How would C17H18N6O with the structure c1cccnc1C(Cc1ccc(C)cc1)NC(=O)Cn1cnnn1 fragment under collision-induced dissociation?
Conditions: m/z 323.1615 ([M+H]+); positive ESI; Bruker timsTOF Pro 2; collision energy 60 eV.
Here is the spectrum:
TALL (> 30 %): [180.0816 [C13H10N+]	181.0887 [C13H11N+]]
MEDIUM (5–30 %): [78.0342 [C5H4N+]	91.0546 [C7H7+]	92.0496 [C6H6N+]	105.0704 [C8H9+]	115.0543 [C9H7+]	117.0574	119.0608 [C7H7N2+]	167.0738	193.0893 [C14H11N+]	194.0969 [C14H12N+]	196.1128 [C14H14N+]]
SHORT (≤ 5 %): [77.0389 [C6H5+]	104.0492 [C7H6N+]	107.0609 [C6H7N2+]	128.0614	152.0615	153.0693	179.0756]
CCS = 171.5
